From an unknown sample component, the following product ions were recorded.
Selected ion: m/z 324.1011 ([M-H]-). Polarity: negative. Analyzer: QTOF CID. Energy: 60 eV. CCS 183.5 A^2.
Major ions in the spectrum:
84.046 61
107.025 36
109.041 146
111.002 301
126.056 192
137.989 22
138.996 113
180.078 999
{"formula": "C14H19N3O4S", "smiles": "CCOC(=O)c1sc(NC(=O)C2(C)CCC(=O)NC2)nc1C"}
